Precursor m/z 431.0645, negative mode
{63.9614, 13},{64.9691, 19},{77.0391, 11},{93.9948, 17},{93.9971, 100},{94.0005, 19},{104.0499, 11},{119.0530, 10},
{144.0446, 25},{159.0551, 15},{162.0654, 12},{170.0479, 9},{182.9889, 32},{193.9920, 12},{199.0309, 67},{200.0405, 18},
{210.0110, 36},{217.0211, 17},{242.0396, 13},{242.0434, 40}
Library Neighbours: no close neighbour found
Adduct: [M-H]-
Neutral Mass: 432.0722
Formula: C18H19ClF2N2O4S
Groups: amide; methoxy; sulfonamide; benzene ring; aryl fluoride; aryl chloride
Name: N-[(2-chloro-4-fluorophenyl)methyl]-4-fluoro-N-(2-methoxyethyl)-3-(methylsulfamoyl)benzamide
Smiles: CNS(=O)(=O)c1cc(C(=O)N(CCOC)Cc2ccc(F)cc2Cl)ccc1F
Instrument: Bruker timsTOF Pro 2
Collision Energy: 60 eV
Ccs: 194.6
